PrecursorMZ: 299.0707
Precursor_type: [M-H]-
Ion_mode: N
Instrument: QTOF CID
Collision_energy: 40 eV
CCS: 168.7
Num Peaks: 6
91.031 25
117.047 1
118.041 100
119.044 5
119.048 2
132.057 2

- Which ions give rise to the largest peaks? 118.041 C6H4N3-; 91.031 C5H3N2-
- Neutral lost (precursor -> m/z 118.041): C9H8ClNO
- Formula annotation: C15H13ClN4O
- Sum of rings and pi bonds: 11
- Annotated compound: 2-chloro-N-{2-[(5-cyanopyridin-2-yl)amino]ethyl}benzamide
- Compound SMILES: N#Cc1ccc(NCCNC(=O)c2ccccc2Cl)nc1
